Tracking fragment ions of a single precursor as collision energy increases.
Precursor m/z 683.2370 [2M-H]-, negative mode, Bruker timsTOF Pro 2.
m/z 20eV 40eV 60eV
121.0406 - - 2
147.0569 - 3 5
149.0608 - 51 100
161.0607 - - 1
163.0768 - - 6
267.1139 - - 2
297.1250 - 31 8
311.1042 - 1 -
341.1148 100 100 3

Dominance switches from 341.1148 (C18H17N2O5-) to 149.0608 (C9H9O2-) across the collision energy range.
Key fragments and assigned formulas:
341.1148 C18H17N2O5-, 297.1250 C17H17N2O3-, 149.0608 C9H9O2-
Based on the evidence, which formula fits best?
C18H18N2O5
Suggested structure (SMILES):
CC(C)(CNC(=O)c1cccc(C(=O)O)n1)c1ccc2c(c1)OCO2
Give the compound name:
6-{[2-(1,3-dioxaindan-5-yl)-2-methylpropyl]carbamoyl}pyridine-2-carboxylic acid
